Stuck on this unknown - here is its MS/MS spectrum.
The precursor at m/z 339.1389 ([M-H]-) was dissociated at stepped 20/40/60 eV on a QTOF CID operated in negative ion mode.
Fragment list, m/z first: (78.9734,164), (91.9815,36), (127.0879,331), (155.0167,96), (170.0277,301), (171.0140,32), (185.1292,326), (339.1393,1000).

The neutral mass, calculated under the [M-H]- assumption, is 339.1389 + 1.0073 = 340.1462 Da.
Candidates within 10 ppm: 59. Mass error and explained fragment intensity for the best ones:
C9H24N8O2S2 -0.6 ppm, 100%
C15H22FN4O2P -0.8 ppm, 100%
C16H24N2O4S +1.5 ppm, 100%
C13H25FN2O5S -1.9 ppm, 100%
C11H25ClN6O2S +4.0 ppm, 100%
Candidates C16H24N2O4S and C9H24N8O2S2 explain the spectrum equally; C16H24N2O4S is correct (+1.5 ppm, RDBE 6).
Main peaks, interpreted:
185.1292 C9H17N2O2-, loss of C7H6O2S
170.0277 C7H8NO2S-, loss of C9H15NO2
155.0167 C7H7O2S-, loss of C9H16N2O2
127.0879 C6H11N2O-, loss of C10H12O3S
78.9734 HNO2S-, loss of C16H22NO2
Compound: O=C(NCCCO)C1CCN(S(=O)(=O)Cc2ccccc2)CC1; Formula: C16H24N2O4S
